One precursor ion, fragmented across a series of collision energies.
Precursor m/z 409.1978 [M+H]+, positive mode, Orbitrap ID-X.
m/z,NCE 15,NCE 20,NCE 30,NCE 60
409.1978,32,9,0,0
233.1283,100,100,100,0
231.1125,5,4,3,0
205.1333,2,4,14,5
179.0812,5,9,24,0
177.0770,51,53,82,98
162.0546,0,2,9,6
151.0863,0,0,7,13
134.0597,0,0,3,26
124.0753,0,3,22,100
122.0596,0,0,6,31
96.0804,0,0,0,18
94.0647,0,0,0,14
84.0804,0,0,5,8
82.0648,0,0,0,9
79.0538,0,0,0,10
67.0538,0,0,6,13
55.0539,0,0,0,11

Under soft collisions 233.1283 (C13H17N2O2+) leads; under hard collisions 124.0753 (C7H10NO+) leads.
{"formula": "C21H24N6O3", "smiles": "Cn1cc(-c2cnc(OC3CCN(C(=O)c4noc5c4CCCC5)CC3)nc2)cn1"}
